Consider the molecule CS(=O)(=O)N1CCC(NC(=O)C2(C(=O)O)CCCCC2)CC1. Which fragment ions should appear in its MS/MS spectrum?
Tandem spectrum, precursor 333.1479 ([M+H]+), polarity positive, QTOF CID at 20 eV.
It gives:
30-100% at m/z 109.066 [C7H9O+] 206.063 287.144 [C13H23N2O3S+] 289.136 315.139 [C14H23N2O4S+].
5-30% at m/z 162.054 162.058 [C6H12NO2S+] 179.085 205.063 259.151 288.142 316.147 [C14H24N2O4S+].
Ion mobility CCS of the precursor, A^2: 169.7
